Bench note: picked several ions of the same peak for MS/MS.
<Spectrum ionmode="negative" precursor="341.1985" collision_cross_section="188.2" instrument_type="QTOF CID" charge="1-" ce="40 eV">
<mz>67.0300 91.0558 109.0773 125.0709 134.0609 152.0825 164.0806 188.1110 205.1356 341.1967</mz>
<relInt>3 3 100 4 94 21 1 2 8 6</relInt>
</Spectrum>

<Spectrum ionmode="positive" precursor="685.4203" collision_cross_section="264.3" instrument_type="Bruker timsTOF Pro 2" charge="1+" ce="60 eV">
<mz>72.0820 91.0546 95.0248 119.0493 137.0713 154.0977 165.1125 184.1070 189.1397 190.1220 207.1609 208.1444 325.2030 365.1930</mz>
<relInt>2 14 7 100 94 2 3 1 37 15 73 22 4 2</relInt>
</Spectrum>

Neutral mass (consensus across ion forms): 342.2058 from 341.1985 as [M-H]-; 342.2065 from 685.4203 as [2M+H]+
1. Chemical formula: C19H26N4O2
2. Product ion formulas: from the [M-H]- precursor, 205.1356 C12H17N2O-; 152.0825 C7H10N3O-; 134.0609 C8H8NO-; 125.0709 C6H9N2O-; 109.0773 C6H9N2-
3. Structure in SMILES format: CCCn1cc(C(=O)NC(C)C(C)NC(=O)c2ccccc2C)cn1
